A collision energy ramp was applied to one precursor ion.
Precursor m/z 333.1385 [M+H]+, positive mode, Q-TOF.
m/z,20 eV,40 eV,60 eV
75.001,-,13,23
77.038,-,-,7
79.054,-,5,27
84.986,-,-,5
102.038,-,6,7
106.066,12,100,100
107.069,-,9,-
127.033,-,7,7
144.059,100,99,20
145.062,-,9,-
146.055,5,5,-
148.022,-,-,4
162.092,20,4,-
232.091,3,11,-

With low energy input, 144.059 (C5H10N3S+) is the prominent product ion; with high energy input, 106.066 (C7H8N+) is.
FRAGMENTS: 232.091 C12H14N3S+; 162.092 C10H12NO+; 144.059 C5H10N3S+; 106.066 C7H8N+; 79.054 C6H7+
FORMULA: C16H20N4O2S
SMILES: CCC(=O)NC(C(=O)Nc1nnc(C(C)C)s1)c1ccccc1
NAME: N-[phenyl({[5-(propan-2-yl)-1,3,4-thiadiazol-2-yl]carbamoyl})methyl]propanamide
